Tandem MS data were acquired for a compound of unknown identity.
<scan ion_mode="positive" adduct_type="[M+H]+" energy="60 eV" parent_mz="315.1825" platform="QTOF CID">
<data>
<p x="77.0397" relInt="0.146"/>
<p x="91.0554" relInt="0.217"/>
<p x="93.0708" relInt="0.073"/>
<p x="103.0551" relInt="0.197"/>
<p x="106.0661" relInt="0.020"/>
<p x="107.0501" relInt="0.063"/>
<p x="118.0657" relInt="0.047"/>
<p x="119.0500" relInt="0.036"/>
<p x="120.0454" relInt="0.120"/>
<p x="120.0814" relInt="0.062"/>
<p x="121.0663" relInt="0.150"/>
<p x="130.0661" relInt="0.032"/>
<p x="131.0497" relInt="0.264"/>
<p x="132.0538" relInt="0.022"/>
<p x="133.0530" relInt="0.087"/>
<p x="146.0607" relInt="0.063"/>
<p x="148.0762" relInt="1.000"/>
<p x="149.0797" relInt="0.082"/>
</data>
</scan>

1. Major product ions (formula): 148.0762 C9H10NO+; 133.0530 C6H5N4+; 131.0497 C9H7O+; 121.0663 C8H9O+; 120.0454 C7H6NO+; 103.0551 C8H7+; 91.0554 C7H7+; 77.0397 C6H5+
2. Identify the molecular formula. C17H22N4O2
3. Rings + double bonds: 9
4. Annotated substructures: amide; secondary amine; benzene ring; pyrazole
5. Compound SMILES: CC(C)Cn1cc(NC(=O)C2NCCOc3ccccc32)cn1
